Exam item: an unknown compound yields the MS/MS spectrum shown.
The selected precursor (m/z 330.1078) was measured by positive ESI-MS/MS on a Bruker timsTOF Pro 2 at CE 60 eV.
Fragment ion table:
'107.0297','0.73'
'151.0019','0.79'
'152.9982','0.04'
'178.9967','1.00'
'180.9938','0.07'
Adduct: [M+H]+
Formula: C17H16FN3OS
Groups: amide; benzene ring; piperidine; thiophene; pyrazole; aryl fluoride
Smiles: O=C(c1cc2cc(F)ccc2s1)N1CCCC(n2cccn2)C1
